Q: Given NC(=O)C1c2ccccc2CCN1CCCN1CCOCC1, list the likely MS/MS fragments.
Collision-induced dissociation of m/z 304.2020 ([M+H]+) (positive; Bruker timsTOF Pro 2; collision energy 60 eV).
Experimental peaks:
70.066(6)  91.055(5)  100.076(100)  105.070(10)  115.055(5)  117.058(4)  117.070(14)  119.086(8)  128.108(21)  130.065(6)
131.073(8)  132.081(56)  144.081(6)  145.088(3)  146.097(37)  172.113(6)
Ion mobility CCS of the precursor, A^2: 167.4
